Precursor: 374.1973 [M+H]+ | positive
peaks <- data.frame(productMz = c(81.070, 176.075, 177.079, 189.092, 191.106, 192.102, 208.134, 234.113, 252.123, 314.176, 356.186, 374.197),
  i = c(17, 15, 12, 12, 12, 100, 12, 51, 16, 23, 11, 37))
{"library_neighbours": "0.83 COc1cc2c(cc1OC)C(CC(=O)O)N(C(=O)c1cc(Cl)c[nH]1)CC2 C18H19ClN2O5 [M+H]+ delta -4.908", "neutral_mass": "373.1889", "formula": "C21H27NO5", "smiles": "COc1cc2c(cc1OC)C(CC(=O)O)N(C(=O)CC1C=CCCC1)CC2", "instrument": "Bruker timsTOF Pro 2", "collision_energy": "20/40/60 eV combined", "ccs": "193.5"}
